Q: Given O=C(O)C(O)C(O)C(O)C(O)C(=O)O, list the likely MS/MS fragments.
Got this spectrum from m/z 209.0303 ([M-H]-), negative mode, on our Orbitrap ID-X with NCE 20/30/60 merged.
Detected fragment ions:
[57.0340 | 16 (C3H5O-); 59.0133 | 16 (C2H3O2-); 71.0132 | 33 (C3H3O2-); 85.0289 | 100 (C4H5O2-); 89.0238 | 10 (C3H5O3-); 133.0136 | 13 (C4H5O5-); 191.0188 | 25 (C6H7O7-); 209.0293 | 69 (C6H9O8-)]
